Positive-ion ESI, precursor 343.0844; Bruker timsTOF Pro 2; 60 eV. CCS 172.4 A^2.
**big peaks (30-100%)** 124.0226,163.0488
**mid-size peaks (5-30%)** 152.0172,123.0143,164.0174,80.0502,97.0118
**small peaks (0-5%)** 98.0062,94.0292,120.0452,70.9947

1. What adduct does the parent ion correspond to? [M+H]+
2. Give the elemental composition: C14H13F3N4OS
3. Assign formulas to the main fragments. 164.0174 C8H6NOS+; 163.0488 C6H6F3N2+; 152.0172 C7H6NOS+
4. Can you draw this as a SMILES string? Cn1cc(CNCc2cnc(-c3ccco3)s2)c(C(F)(F)F)n1
5. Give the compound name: {[2-(furan-2-yl)-1,3-thiazol-5-yl]methyl}({[1-methyl-3-(trifluoromethyl)-1H-pyrazol-4-yl]methyl})amine
